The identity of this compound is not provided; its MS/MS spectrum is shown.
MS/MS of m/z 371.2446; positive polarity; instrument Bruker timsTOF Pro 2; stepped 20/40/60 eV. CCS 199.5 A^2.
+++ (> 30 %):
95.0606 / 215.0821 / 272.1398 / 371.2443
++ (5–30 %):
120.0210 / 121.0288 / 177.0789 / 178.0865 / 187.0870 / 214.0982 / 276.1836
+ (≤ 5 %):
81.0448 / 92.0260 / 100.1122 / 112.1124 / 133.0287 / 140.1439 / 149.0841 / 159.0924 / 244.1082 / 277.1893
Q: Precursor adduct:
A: [M+H]+
Q: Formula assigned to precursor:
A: C21H31N4O2+
Q: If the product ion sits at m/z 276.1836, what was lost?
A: C5H7N2
Q: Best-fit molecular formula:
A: C21H30N4O2
Q: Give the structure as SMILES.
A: CC1CCCCN1CCCNC(=O)c1ccc(OCc2nccn2C)cc1
Q: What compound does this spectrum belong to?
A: 4-[(1-methyl-1H-imidazol-2-yl)methoxy]-N-[3-(2-methylpiperidin-1-yl)propyl]benzamide
